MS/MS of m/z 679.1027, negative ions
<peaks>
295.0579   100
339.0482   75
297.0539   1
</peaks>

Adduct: [2M-H]-
Neutral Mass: 340.0551
Formula: C14H16N2O4S2
Fragments: 339.0482 C14H15N2O4S2-; 295.0579 C13H15N2O2S2-
Smiles: CC(C)N(Cc1cccnc1)S(=O)(=O)c1csc(C(=O)O)c1
Instrument: Bruker timsTOF Pro 2
Collision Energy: 20 eV
Ccs: 258.9
